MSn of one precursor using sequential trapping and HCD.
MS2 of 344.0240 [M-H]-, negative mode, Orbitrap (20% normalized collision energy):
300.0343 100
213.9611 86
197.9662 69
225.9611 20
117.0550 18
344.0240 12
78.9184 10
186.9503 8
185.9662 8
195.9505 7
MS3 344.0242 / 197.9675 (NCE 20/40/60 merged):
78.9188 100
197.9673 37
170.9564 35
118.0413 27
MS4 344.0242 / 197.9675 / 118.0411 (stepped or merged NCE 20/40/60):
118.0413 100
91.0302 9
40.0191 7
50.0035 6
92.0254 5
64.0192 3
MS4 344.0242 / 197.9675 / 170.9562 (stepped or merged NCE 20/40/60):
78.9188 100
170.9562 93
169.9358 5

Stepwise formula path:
C12H15BrN3O4-, minus C6H10O4 gives C6H5BrN3-, minus BrH gives C6H4N3-
C12H15BrN3O4-, minus C6H10O4 gives C6H5BrN3-, minus CHN gives C5H4BrN2-
Question: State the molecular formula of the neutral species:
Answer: C12H16BrN3O4
Question: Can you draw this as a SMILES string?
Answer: CC(C)(C)OC(=O)N1CCn2c(nc(Br)c2C(=O)O)C1
